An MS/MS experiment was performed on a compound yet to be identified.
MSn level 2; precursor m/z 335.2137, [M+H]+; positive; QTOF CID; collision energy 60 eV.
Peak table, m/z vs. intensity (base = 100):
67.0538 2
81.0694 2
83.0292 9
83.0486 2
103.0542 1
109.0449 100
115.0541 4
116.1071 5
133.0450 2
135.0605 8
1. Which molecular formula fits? C19H27FN2O2
2. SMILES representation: CN(CC1CCOC1)C(=O)NC(c1ccccc1F)C1CCCC1
